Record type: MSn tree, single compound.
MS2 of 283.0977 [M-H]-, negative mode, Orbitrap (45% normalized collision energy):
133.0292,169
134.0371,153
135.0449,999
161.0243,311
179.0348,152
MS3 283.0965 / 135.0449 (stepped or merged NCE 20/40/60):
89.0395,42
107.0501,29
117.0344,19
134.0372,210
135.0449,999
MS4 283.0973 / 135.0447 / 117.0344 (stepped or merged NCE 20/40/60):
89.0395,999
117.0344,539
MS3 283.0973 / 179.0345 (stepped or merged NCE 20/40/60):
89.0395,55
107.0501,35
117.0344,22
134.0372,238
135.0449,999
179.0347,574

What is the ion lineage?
C17H15O4-, minus C9H8O2 gives C8H7O2-, minus H2O gives C8H5O-
C17H15O4-, minus C8H8 gives C9H7O4-
Elemental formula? C17H16O4. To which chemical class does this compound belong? Phenylpropanoids and polyketides > Cinnamic acids and derivatives > Hydroxycinnamic acids and derivatives. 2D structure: C(=O)(C=Cc1ccc(O)c(O)c1)OCCc1ccccc1. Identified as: Caffeic acid phenethyl ester. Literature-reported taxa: Populus violascens, Populus szechuanica, Populus deltoides.
